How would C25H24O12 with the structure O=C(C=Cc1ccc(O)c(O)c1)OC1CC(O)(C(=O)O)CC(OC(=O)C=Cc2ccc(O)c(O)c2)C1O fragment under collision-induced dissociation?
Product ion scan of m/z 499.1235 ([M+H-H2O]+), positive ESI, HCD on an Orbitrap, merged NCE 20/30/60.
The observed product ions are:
89.0385 8
95.0491 3
107.0490 3
117.0335 11
135.0442 24
145.0286 17
163.0392 100
319.0820 21
499.1234 6
